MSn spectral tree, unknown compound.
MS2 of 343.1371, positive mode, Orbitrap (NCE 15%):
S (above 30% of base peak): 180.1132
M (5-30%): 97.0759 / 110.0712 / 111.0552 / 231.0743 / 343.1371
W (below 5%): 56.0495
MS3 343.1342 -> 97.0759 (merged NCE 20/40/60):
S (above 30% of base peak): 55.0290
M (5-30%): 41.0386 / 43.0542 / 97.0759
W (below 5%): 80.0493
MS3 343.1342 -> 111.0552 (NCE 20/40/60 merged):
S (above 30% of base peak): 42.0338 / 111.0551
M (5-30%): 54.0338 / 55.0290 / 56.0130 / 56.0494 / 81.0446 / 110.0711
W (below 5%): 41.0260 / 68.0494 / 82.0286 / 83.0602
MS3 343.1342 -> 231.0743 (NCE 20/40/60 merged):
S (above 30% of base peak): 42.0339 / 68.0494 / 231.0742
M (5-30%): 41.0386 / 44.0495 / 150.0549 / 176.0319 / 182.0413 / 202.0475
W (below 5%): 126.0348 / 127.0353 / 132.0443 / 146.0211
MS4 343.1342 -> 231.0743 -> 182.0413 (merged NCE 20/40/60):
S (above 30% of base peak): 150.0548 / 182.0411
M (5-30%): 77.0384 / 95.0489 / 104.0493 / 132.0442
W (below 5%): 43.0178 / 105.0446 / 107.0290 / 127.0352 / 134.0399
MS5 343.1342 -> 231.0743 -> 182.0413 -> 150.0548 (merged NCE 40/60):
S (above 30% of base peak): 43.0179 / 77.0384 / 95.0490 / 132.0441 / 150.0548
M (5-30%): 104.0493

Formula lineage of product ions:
C15H18F3N4O2+ -(C10H9F3N2O2)-> C5H9N2+
C15H18F3N4O2+ -(C10H11F3N2O)-> C5H7N2O+
C15H18F3N4O2+ -(C5H8N2O)-> C10H10F3N2O+ -(CH4FN)-> C9H6F2NO+
Adduct: [M+H]+
Formula: C15H17F3N4O2
Smiles: CC(C)c1noc(CN2CC(Oc3ccnc(C(F)(F)F)c3)C2)n1
